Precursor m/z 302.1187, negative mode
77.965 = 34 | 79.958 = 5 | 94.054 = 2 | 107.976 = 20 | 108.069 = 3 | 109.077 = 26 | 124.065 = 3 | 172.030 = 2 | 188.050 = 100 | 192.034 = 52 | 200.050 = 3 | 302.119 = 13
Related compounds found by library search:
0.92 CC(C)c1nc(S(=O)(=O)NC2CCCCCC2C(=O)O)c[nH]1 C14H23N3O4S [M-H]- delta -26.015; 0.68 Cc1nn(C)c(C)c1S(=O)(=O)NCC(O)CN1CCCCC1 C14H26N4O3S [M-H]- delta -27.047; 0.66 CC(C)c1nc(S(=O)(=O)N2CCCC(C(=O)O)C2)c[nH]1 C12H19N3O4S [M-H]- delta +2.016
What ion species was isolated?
[M-H]-
Calculate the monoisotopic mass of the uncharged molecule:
303.1253
Empirical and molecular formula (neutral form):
C12H21N3O4S
Can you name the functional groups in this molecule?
carboxylic acid; sulfonamide; imidazole
Give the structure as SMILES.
CC(C)c1nc(S(=O)(=O)NCC(C(=O)O)C(C)C)c[nH]1
Which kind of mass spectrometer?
Bruker timsTOF Pro 2
CE:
stepped 20/40/60 eV
CCS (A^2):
165.3
